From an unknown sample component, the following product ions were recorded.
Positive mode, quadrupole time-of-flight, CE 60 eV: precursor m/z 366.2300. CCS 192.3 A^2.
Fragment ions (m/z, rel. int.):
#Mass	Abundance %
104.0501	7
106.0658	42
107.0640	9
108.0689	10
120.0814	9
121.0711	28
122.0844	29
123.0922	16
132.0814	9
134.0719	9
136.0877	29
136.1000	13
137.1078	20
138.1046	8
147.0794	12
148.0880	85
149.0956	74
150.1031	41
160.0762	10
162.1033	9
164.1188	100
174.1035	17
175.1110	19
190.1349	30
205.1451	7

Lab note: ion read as [M+H]+, so M = 366.2300 - 1.0073 = 365.2227 Da.
Candidate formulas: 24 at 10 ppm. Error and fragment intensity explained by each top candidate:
C18H28FN5O2 +0.1 ppm, 94%
C19H32N3O2P -1.3 ppm, 93%
C21H27N5O +3.2 ppm, 94%
C18H31N5OS -6.0 ppm, 96%
Parsimony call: C21H27N5O (+3.2 ppm, RDBE 11) beats C18H31N5OS, which covers the fragments equally but needs more heteroatom kinds.
Peak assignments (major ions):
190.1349 C11H16N3+, loss of C10H12N2O
164.1188 C9H14N3+, loss of C12H14N2O
150.1031 C8H12N3+, loss of C13H16N2O
148.0880 C8H10N3+, loss of C13H18N2O
106.0658 C7H8N+, loss of C14H20N4O
Which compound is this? 1-phenyl-3-{4-[6-(propan-2-yl)pyrimidin-4-yl]piperazin-1-yl}pyrrolidin-2-one, C21H27N5O, SMILES CC(C)c1cc(N2CCN(C3CCN(c4ccccc4)C3=O)CC2)ncn1.
